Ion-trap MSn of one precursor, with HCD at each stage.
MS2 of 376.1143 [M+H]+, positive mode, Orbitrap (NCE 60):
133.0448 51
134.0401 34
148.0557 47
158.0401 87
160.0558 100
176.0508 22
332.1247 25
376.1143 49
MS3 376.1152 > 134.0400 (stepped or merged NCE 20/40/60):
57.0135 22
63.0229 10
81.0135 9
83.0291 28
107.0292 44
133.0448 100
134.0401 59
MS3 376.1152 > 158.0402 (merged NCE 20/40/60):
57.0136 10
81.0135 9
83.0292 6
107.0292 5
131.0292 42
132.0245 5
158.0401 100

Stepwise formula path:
C23H16F2NO2+ -(C13H11FO2)-> C10H5FN+
Question: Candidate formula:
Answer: C23H15F2NO2
Question: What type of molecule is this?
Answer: Organoheterocyclic compounds > Quinolines and derivatives > Phenylquinolines
Question: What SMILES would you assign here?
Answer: c1(-c2ccc(-c3ccccc3F)cc2)nc2ccc(F)cc2c(C(=O)O)c1C
Question: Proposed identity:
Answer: Brequinar
